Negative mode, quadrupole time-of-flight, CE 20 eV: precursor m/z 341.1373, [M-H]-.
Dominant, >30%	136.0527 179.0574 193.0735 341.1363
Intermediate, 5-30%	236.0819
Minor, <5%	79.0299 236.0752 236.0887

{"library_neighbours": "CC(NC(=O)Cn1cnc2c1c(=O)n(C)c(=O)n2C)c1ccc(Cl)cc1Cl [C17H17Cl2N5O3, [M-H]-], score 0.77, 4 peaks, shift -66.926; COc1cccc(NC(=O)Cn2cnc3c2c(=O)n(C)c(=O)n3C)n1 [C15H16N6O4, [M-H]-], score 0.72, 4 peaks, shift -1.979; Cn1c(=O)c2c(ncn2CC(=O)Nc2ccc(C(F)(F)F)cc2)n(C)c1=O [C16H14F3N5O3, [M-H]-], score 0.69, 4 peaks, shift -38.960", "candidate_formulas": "C16H18N6O3 (+1.6 ppm), C15H23ClN4O3 (-3.8 ppm), C18H24F2O2S (-5.6 ppm), C13H22N6O3S (-8.3 ppm); 61 CHNOPSFCl formulas within 10 ppm", "formula": "C16H18N6O3", "fragments": "193.0735 C8H9N4O2-, 179.0574 C7H7N4O2-", "groups": "amide, pyridine, imidazole, pyrimidine", "smiles": "c1cccc(CCNC(=O)Cn2cnc3c2c(=O)n(C)c(=O)n3C)n1"}
